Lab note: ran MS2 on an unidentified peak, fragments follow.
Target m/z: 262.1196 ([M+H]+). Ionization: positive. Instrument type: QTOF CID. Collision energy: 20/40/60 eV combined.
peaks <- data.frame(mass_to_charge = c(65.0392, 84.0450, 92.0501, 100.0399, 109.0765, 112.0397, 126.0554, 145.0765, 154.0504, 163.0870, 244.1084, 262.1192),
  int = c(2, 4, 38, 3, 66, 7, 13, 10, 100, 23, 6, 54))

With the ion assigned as [M+H]+, the free molecule has mass 262.1196 - 1.0073 = 261.1123.
10 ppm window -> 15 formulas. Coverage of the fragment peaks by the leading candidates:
C10H16FN3O4 -0.6 ppm, 86%
C13H15N3O3 +3.8 ppm, 100%
C11H17F2N3S +4.6 ppm, 76%
C7H16N7O2P +7.7 ppm, 63%
C10H19N3O3S -9.1 ppm, 86%
Most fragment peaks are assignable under C13H15N3O3, so it is kept (+3.8 ppm, RDBE 8).
Annotated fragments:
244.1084 C13H14N3O2+, loss of water (H2O)
163.0870 C9H11N2O+, loss of C4H5NO2
154.0504 C7H8NO3+, loss of C6H8N2
145.0765 C9H9N2+, loss of C4H7NO3
126.0554 C6H8NO2+, loss of C7H8N2O
112.0397 C5H6NO2+, loss of C8H10N2O
109.0765 C6H9N2+, loss of C7H7NO3
92.0501 C6H6N+, loss of C7H10N2O3
84.0450 C4H6NO+, loss of C9H10N2O2
Interpreted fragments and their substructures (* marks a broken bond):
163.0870 *CCC(=O)Nc1cccc(C)n1
154.0504 *C(=O)CCN1C(=O)CCC1=O
126.0554 *CCN1C(=O)CCC1=O
112.0397 *CN1C(=O)CCC1=O
Identified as Cc1cccc(NC(=O)CCN2C(=O)CCC2=O)n1 (molecular formula C13H15N3O3).
